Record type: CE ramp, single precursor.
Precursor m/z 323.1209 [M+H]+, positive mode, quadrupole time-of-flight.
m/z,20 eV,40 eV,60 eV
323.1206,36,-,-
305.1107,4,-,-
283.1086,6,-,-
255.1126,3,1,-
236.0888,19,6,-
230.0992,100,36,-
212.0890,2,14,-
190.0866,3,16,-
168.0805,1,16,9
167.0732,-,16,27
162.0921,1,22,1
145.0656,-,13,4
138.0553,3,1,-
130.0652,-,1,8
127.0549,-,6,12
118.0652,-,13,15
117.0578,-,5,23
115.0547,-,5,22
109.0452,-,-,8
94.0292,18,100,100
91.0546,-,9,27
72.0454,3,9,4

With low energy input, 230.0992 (C11H14F2NO2+) is the prominent product ion; with high energy input, 94.0292 (C5H4NO+) is.
FRAGMENTS	230.0992 C11H14F2NO2+, 212.0890 C11H12F2NO+, 190.0866 C11H12NO2+, 127.0549 C7H8FO+, 115.0547 C9H7+, 94.0292 C5H4NO+, 91.0546 C7H7+
FORMULA	C16H16F2N2O3
SMILES	C1COC(c2cccc(OC(F)F)c2)CN1C(=O)c1ccc[nH]1
